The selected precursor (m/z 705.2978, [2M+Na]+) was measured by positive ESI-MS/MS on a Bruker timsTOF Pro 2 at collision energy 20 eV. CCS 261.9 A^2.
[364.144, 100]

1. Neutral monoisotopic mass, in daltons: 341.1540
2. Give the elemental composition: C19H20FN3O2
3. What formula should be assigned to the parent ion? C38H40F2N6NaO4+
